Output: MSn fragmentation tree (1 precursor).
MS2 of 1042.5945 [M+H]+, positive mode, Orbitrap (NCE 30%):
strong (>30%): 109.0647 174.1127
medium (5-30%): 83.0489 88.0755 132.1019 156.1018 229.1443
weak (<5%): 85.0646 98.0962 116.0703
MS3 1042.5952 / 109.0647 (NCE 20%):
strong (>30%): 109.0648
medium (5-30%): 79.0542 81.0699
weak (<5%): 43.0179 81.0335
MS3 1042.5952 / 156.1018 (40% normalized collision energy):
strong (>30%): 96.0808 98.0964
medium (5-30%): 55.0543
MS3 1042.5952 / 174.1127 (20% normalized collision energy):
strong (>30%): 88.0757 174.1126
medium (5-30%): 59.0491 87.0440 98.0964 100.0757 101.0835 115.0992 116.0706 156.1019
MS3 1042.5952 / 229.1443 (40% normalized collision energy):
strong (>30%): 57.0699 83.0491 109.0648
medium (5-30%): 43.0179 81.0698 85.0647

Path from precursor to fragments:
C53H88NO19+, minus C46H79NO18 gives C7H9O+
C53H88NO19+, minus C41H67NO15 gives C12H21O4+
Q: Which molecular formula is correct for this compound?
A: C53H87NO19
Q: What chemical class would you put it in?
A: Organooxygen compounds / Carbohydrates and carbohydrate conjugates
Q: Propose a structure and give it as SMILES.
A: O(C1OC(C)C(OC2CC(C)(O)C(OC(=O)CC(C)C)C(C)O2)C(N(C)C)C1O)C1C(CC=O)CC(C)C(=O)C=CC(C)=CC(COC2OC(C)C(O)C(OC)C2OC)C(CC)OC(=O)CC(OC(C)=O)C1C
Q: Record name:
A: Tylvalosin
